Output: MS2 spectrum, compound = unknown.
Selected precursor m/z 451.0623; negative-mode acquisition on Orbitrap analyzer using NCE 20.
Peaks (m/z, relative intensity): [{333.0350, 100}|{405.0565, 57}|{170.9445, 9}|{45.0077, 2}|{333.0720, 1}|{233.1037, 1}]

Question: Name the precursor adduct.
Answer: [M+HCOO]-
Question: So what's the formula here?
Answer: C17H19BrN4O3
Question: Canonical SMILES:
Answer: CC(Oc1ccc(Br)cc1)C(=O)Nc1cnn(CC(=O)NC2CC2)c1
